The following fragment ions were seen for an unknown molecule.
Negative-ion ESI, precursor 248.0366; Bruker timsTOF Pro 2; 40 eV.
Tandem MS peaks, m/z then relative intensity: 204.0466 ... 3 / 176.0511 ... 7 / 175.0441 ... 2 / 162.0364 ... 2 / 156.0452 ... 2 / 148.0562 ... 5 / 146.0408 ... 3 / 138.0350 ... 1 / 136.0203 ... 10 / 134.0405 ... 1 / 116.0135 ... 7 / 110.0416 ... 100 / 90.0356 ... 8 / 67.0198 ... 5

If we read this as [M-H]-, the neutral should be 248.0366 + 1.0073 = 249.0439 Da.
26 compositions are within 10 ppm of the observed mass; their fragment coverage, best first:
C12H8FNO4 +0.6 ppm, 100%
C5H14ClFN3O3P -2.6 ppm, 100%
C6H12N5O2PS -4.2 ppm, 99%
Tied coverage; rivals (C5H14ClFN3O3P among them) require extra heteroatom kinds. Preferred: C12H8FNO4, +0.6 ppm, RDBE 9.
Annotated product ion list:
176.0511 C10H7FNO-, loss of C2O3
136.0203 C7H3FNO-, loss of C5H4O3
116.0135 C7H2NO-, loss of C5H5FO3
110.0416 C6H5FN-, loss of C6H2O4
Explained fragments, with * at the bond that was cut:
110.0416 *Nc1cc(F)ccc1*
Name: 4-fluoro-2-(furan-3-amido)benzoic acid; Formula: C12H8FNO4; SMILES: O=C(Nc1cc(F)ccc1C(=O)O)c1ccoc1
